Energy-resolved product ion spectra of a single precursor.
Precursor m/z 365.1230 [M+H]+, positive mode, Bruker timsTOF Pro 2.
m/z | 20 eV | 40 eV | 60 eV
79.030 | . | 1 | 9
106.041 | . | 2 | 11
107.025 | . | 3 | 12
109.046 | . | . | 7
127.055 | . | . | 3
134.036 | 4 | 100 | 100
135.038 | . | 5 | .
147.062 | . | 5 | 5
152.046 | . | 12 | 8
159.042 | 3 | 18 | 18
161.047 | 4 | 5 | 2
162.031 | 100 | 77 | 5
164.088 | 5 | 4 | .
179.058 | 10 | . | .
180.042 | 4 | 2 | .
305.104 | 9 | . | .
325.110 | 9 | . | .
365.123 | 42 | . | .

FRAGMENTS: 179.058 C7H7N4O2+; 162.031 C7H4N3O2+; 159.042 C8H6F3+
FORMULA: C17H15F3N4O2
SMILES: CC(Cc1ccccc1C(F)(F)F)NC(=O)c1ccc2[nH]c(=O)[nH]c2n1
